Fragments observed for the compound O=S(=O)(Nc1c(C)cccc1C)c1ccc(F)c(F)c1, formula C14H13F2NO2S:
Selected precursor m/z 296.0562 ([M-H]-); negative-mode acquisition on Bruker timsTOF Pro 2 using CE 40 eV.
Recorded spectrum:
30-100%: 113.0210 [C6H3F2-]	176.9822 [C6H3F2O2S-]
5-30%: 93.0144 [C6H2F-]	120.0820 [C8H10N-]
0-5%: 129.0154
Ion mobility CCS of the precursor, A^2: 158.3
